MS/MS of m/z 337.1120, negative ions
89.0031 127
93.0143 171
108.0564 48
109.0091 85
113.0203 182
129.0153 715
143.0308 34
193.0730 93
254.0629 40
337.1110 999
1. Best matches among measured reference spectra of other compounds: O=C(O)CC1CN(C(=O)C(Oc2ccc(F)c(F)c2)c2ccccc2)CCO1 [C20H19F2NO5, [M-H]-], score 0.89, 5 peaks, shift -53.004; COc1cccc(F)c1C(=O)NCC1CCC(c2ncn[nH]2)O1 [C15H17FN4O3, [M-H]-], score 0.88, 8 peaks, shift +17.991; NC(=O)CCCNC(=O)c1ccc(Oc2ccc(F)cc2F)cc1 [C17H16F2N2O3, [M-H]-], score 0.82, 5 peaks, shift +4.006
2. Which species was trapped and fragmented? [M-H]-
3. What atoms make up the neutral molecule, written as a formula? C15H16F2N4O3
4. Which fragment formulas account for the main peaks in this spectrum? 193.0730 C8H9N4O2-; 129.0153 C6H3F2O-; 113.0203 C6H3F2-; 109.0091 C6H2FO-; 93.0143 C6H2F-
5. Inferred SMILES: COc1c(F)ccc(F)c1C(=O)NCC1CCC(c2ncn[nH]2)O1
6. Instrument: Bruker timsTOF Pro 2
7. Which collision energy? stepped 20/40/60 eV
8. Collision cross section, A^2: 170.0
